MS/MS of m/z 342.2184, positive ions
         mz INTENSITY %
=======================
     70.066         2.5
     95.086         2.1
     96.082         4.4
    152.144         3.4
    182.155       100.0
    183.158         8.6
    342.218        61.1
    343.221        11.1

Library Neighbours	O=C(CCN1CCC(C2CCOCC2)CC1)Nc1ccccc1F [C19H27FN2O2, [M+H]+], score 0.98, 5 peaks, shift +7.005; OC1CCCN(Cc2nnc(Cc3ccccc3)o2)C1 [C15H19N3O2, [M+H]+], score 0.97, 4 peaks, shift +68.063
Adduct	[M+H]+
Neutral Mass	341.2103
Candidate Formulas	C20H27N3O2 (+2.3 ppm), C18H32NO3P (-2.5 ppm), C12H32ClN7S (-5.0 ppm), C15H27F4N3O (+6.1 ppm); 29 CHNOPSFCl formulas within 10 ppm
Formula	C20H27N3O2
Fragments	182.155 C11H20NO+, 152.144 C10H18N+, 96.082 C6H10N+
Smiles	C1COCCC1C1CCN(CCC(=O)Nc2ccccc2C#N)CC1
Instrument	Bruker timsTOF Pro 2
Collision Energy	stepped 20/40/60 eV
Ccs	187.6
